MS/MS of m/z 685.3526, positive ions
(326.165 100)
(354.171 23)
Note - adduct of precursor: [2M+Na]+. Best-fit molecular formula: C17H22FN5O. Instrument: Bruker timsTOF Pro 2. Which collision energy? 40 eV. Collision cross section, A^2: 268.5.
